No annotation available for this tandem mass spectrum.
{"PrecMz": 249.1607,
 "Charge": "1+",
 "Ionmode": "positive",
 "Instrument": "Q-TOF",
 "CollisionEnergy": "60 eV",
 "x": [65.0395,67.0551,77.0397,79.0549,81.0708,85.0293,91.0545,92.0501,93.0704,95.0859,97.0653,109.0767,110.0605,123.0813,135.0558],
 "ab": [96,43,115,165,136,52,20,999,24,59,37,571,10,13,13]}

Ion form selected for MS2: [M+H]+. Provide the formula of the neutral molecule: C14H20N2O2. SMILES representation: Cc1ccc(NC(=O)CCC2CCCCO2)nc1.
